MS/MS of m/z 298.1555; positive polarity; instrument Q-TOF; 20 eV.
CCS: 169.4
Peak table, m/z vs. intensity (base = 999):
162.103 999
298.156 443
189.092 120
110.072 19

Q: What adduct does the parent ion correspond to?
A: [M+H]+
Q: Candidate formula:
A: C17H19N3O2
Q: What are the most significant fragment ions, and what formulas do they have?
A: 189.092 C12H13O2+; 162.103 C9H12N3+
Q: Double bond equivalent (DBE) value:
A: 10
Q: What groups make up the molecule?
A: benzene ring, pyrrolidine, pyrimidine
Q: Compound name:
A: 2-[2-(2,3-dihydro-1,4-benzodioxin-6-yl)pyrrolidin-1-yl]-4-methylpyrimidine
Q: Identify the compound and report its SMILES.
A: C1COc2cc(C3CCCN3c3nccc(C)n3)ccc2O1
